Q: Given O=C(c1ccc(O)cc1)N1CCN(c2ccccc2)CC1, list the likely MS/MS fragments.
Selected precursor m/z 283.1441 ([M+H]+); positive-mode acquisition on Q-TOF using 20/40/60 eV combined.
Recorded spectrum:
```
• 121.0289 <100%> <C7H5O2+>
• 163.1235 <43%> <C10H15N2+>
• 93.0336 <22%> <C6H5O+>
• 120.0812 <12%> <C8H10N+>
• 65.0387 <5%> <C5H5+>
• 283.1439 <3%> <C17H19N2O2+>
```
